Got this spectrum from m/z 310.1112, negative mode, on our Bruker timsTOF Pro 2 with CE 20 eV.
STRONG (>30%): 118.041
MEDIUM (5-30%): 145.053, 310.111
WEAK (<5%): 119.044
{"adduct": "[M-H]-", "formula": "C16H14FN5O", "precursor_ion": "C16H13FN5O-", "smiles": "O=C(NCCc1ccc(F)cc1)c1cccnc1-n1cncn1", "name": "N-[2-(4-fluorophenyl)ethyl]-2-(1H-1,2,4-triazol-1-yl)pyridine-3-carboxamide"}
